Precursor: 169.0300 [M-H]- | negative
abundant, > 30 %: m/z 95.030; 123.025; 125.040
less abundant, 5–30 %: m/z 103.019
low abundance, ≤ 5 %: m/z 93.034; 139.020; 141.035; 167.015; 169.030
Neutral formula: C8H7FO3. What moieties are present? carboxylic acid; alcohol; benzene ring; aryl fluoride. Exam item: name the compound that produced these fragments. 4-Fluoromandelic acid. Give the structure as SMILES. O=C(O)C(O)c1ccc(F)cc1. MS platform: Orbitrap ID-X. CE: 30% (normalized).
